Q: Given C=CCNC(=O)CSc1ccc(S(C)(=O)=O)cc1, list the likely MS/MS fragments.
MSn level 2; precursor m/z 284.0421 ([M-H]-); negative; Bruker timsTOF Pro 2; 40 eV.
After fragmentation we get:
**tall (over 30%)** 78.986 [CH3O2S-]; 122.019 [C7H6S-]; 135.998 [C7H4OS-]; 139.994 [C6H4O2S-]; 155.015; 186.989 [C7H7O2S2-]
**medium (5 to 30%)** 123.997 [C6H4OS-]; 201.007
